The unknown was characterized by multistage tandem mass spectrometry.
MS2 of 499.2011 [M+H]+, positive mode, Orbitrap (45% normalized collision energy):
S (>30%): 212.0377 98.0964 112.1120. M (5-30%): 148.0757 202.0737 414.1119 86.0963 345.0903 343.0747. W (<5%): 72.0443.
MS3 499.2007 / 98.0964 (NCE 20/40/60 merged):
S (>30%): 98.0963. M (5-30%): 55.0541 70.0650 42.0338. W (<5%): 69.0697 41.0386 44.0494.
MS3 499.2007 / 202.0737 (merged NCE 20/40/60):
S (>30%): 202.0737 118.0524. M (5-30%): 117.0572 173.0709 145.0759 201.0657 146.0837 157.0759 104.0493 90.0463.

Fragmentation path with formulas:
C25H31N4O5S+, minus C19H19N3O5S gives C6H12N+
Q: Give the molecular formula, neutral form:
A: C25H30N4O5S
Q: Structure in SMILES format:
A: CN(C)S(=O)(=O)c1ccc(C(O)=C2C(=O)C(=O)N(CCN3CCCCC3)C2c2cccnc2)cc1
